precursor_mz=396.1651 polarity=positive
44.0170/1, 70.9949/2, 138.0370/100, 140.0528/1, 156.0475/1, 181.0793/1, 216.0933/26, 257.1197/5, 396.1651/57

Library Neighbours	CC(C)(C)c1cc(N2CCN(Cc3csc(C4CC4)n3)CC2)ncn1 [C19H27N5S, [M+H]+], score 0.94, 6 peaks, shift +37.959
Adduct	[M+H]+
Formula	C21H22FN5S
Fragments	257.1197 C14H14FN4+; 216.0933 C12H11FN3+; 138.0370 C7H8NS+
Smiles	Fc1c(-c2ccccc2)ncnc1N1CCN(Cc2csc(C3CC3)n2)CC1
Instrument	Orbitrap ID-X
Collision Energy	30% (normalized)
